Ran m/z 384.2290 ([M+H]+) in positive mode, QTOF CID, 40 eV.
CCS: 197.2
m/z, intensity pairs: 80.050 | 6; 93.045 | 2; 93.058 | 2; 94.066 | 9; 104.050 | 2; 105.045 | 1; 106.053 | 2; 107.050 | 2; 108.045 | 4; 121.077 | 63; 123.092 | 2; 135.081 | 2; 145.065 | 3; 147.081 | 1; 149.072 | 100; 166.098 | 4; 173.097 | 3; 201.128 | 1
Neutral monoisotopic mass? 383.2209. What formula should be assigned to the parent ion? C22H30N3O3+. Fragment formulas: 173.097 C12H13O+, 166.098 C8H12N3O+, 149.072 C8H9N2O+, 145.065 C10H9O+, 121.077 C7H9N2+, 94.066 C6H8N+. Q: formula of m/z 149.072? C8H9N2O+. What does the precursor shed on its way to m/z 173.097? C10H17N3O2. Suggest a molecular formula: C22H29N3O3. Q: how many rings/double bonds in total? 10. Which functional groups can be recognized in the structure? amide; benzene ring; pyrazole. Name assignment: 3-cyclopropyl-N-{[4-(4-ethoxyphenyl)oxan-4-yl]methyl}-1-methyl-1H-pyrazole-4-carboxamide. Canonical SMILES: CCOc1ccc(C2(CNC(=O)c3cn(C)nc3C3CC3)CCOCC2)cc1.
